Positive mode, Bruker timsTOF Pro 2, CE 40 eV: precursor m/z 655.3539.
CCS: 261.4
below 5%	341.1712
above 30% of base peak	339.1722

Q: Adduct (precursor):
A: [2M+Na]+
Q: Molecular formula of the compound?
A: C15H28N2O3S
Q: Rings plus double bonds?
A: 3
